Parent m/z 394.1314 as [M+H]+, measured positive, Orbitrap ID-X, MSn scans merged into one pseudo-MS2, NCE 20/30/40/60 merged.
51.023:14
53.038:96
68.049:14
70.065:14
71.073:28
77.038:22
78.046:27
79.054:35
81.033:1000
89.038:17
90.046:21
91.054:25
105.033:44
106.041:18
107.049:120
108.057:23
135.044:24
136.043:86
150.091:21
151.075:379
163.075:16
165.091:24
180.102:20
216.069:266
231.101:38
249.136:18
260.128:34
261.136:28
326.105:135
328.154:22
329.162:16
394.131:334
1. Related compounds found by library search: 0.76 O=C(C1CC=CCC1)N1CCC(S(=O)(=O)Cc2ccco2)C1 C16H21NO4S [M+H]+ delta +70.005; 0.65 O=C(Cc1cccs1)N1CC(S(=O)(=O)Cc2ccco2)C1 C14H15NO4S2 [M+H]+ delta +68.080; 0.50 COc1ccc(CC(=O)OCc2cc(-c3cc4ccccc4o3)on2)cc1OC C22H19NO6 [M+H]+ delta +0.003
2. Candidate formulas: C13H21F5N3O3P (+0.1 ppm), C19H23NO6S (-1.2 ppm), C19H21ClFN3O3 (-3.6 ppm), C17H22F3NO4S (+5.0 ppm); 68 CHNOPSFCl formulas within 5 ppm
3. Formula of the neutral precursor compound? C19H23NO6S
4. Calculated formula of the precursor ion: C19H24NO6S+
5. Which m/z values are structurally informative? 107.049 = hydroxybenzyl
6. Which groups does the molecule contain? amide, sulfone, methoxy, benzene ring, pyrrolidine, furan
7. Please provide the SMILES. COc1ccc(CC(=O)N2CCC(S(=O)(=O)Cc3ccco3)C2)cc1OC
